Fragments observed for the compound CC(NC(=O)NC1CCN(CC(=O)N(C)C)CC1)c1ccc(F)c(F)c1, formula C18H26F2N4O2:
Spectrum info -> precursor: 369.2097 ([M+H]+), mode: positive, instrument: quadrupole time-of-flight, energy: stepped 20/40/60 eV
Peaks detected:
mz,intensity
212.1410,100
139.0875,49
369.2106,5
141.0519,4
96.0818,4
296.1588,3
70.0662,3
186.1613,2
113.1082,2
CCS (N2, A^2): 188.7
